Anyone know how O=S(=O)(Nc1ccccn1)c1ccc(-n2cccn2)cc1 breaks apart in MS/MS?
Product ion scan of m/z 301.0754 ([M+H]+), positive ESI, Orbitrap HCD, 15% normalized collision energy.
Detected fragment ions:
{207.0226:19|235.0983:5|301.0758:100}
